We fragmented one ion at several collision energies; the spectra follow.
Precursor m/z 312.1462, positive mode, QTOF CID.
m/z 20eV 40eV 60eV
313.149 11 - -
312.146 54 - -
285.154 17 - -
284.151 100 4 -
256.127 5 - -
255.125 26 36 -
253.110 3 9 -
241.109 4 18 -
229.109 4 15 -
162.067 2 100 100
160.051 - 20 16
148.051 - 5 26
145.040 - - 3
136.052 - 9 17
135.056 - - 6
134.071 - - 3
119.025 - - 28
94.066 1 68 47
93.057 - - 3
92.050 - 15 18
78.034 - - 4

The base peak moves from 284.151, C15H18N5O+, at the lowest energy to 162.067, C8H8N3O+, at the highest.
Ionized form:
[M+H]+
Label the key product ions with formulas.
284.151 C15H18N5O+; 255.125 C14H15N4O+; 241.109 C13H13N4O+; 229.109 C12H13N4O+; 162.067 C8H8N3O+; 160.051 C8H6N3O+; 148.051 C7H6N3O+; 136.052 C6H6N3O+
Proposed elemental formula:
C16H17N5O2
Report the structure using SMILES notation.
c1nc(N2CCNC(=O)C2)ccc1NC(=O)c1cccc(C)n1
Name:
6-methyl-N-[6-(3-oxopiperazin-1-yl)pyridin-3-yl]pyridine-2-carboxamide
